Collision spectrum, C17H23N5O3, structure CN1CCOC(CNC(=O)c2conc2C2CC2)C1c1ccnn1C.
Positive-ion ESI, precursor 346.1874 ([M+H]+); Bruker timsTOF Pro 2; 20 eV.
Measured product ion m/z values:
{"peak_list": [[346.188,1.00,"C17H24N5O3+"],[250.119,0.74,"C12H16N3O3+"],[182.129,0.59,"C9H16N3O+"],[289.130,0.57,"C14H17N4O3+"],[194.129,0.54,"C10H16N3O+"],[315.146,0.38,"C16H19N4O3+"],[112.076,0.34,"C6H10NO+"],[125.071,0.15,"C6H9N2O+"],[136.039,0.11,"C7H6NO2+"],[86.060,0.07,"C4H8NO+"],[135.091,0.06,"C8H11N2+"],[83.060,0.05,"C4H7N2+"]]}
Ion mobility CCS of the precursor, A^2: 183.9
